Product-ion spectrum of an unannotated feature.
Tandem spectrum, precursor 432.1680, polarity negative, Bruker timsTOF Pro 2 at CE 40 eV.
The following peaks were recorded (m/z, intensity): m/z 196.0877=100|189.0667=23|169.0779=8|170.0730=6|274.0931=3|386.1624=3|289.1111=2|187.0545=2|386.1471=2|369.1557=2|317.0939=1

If [M+HCOO]- is correct, the neutral compound is 432.1680 - 44.9982 = 387.1698 Da.
Accurate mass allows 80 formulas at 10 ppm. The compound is C22H21N5O2 (+0.7 ppm, 15 rings plus double bonds).
Main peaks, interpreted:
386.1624 C22H20N5O2-, loss of formic acid from the adduct (CH2O2)
196.0877 C12H10N3-, loss of C11H12N2O4
189.0667 C10H9N2O2-, loss of C13H13N3O2
170.0730 C10H8N3-, loss of C13H14N2O4
169.0779 C11H9N2-, loss of C12H13N3O4
Substructure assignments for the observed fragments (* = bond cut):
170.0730 *N(*)c1ccnc(-c2ccccc2)n1
Hence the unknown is NC(=O)c1cccc(C(=O)N2CCN(c3ccnc(-c4ccccc4)n3)CC2)c1, corresponding to C22H21N5O2.
